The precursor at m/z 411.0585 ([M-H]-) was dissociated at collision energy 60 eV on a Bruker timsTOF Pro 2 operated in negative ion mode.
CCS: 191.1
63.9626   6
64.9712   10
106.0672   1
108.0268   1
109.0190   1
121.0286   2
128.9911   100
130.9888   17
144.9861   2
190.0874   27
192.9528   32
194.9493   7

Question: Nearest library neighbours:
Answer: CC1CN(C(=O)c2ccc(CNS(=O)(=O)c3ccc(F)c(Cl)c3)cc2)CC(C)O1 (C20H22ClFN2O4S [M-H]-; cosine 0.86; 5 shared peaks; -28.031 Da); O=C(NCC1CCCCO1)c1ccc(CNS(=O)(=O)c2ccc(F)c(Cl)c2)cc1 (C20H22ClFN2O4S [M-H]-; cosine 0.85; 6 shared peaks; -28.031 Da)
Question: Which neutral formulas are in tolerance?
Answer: C18H18ClFN2O4S (-0.5 ppm), C13H17N8O2PS2 (+1.0 ppm), C11H24Cl2FN4O3PS (-2.4 ppm), C15H19Cl2F5O3 (+6.4 ppm), C18H17FO8S (+7.2 ppm); 276 CHNOPSFCl formulas within 10 ppm
Question: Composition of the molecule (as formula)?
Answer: C18H18ClFN2O4S
Question: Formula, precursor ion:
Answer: C18H17ClFN2O4S-
Question: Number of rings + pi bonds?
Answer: 10
Question: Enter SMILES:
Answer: O=S(=O)(NCc1ccc(C(=O)N2CCOCC2)cc1)c1ccc(F)c(Cl)c1
